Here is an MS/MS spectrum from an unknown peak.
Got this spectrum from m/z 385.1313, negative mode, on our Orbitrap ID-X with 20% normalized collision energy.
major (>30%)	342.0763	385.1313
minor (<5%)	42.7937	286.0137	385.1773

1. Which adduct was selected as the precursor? [M-H]-
2. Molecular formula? C21H23ClN2O3
3. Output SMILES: CCCN1C(=O)C(C)(C)COc2ccc(NC(=O)c3ccc(Cl)cc3)cc21
